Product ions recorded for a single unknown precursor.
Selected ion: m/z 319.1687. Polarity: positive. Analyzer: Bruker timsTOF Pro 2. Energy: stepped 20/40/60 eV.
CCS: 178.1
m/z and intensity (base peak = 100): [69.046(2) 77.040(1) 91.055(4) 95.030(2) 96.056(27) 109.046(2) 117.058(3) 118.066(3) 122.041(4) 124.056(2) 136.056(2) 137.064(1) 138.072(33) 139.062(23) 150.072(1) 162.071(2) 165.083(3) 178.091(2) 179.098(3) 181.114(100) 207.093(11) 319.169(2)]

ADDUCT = [M+H]+
FORMULA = C15H19FN6O
SMILES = C1CN(c2ccccc2F)CCN1C(=O)NCc1ncn(C)n1
